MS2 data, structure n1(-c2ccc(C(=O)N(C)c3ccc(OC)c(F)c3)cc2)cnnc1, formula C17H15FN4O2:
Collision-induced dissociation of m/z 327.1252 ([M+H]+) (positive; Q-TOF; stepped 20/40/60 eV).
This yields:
327.126;0.76, 312.102;0.02, 297.078;0.06, 215.026;0.02, 172.051;0.09, 152.062;0.03, 145.064;1.00, 140.051;0.02, 118.053;0.04, 91.042;0.03, 84.081;0.03, 76.031;0.05
Ion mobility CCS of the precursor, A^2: 184.1
